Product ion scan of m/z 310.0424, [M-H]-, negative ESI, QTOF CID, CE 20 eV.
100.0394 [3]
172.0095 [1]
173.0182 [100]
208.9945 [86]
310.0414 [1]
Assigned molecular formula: C13H14ClN3O2S. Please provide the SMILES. CC(CO)NC(=O)Nc1cccnc1-c1ccc(Cl)s1.
